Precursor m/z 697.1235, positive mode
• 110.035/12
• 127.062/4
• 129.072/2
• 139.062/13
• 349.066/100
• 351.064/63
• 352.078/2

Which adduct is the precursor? [2M+H]+. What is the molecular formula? C15H17BrN4O. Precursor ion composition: C30H35Br2N8O2+. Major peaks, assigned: 349.066 C15H18BrN4O+; 139.062 C5H7N4O+; 110.035 C4H4N3O+. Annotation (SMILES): Cn1cnc(C(=O)N2CCCC2Cc2ccc(Br)cc2)n1. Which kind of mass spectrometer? Bruker timsTOF Pro 2. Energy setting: 20/40/60 eV combined. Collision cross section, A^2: 228.0.
